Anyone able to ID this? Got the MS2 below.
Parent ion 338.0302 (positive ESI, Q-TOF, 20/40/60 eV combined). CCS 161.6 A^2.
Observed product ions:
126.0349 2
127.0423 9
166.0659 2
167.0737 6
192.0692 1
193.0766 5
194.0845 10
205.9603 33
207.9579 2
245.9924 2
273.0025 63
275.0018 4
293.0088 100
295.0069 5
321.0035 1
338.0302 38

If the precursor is [M+H]+, then M = 338.0302 - 1.0073 = 337.0229 Da.
Allowing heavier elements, C14H13BrFN3O fits at +1.0 ppm (RDBE 9).
Diagnostic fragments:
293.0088 C13H11BrFN2+, loss of formamide (or NH3 + CO) (CH3NO)
273.0025 C13H10BrN2+, loss of CH4FNO
205.9603 C9H5BrN+, loss of C5H9FN2O
Fragment-to-structure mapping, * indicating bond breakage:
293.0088 *C1CC(F)CN1c1ccc2cccc(Br)c2n1
273.0025 *C1CC(*)N(c2ccc3cccc(Br)c3n2)C1
205.9603 *c1ccc2cccc(Br)c2n1
It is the C14H13BrFN3O compound drawn as NC(=O)C1CC(F)CN1c1ccc2cccc(Br)c2n1.
Stereo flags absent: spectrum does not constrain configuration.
